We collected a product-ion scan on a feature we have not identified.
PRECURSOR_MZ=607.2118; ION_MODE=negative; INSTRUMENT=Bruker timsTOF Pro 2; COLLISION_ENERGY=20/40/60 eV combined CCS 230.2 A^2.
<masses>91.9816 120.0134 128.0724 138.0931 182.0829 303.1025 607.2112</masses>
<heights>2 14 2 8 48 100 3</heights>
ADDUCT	[2M-H]-
FORMULA	C12H20N2O5S
SMILES	O=C(O)C1CCCN(C(=O)CCN2CCCS2(=O)=O)C1
NAME	1-[3-(1,1-dioxo-1lambda6,2-thiazolidin-2-yl)propanoyl]piperidine-3-carboxylic acid
